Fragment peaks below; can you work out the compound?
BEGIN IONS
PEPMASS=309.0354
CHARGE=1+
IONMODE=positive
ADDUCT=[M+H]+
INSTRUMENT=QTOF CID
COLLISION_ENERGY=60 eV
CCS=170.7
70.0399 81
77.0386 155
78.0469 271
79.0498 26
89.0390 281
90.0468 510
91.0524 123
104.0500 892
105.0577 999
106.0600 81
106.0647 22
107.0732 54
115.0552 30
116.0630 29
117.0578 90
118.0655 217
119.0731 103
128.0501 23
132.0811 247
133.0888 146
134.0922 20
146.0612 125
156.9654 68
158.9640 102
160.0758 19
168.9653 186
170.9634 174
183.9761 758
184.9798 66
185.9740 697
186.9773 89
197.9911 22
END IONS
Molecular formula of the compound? C12H13BrN4O
Structure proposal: Cc1cc(NC(=O)CCn2cncn2)ccc1Br
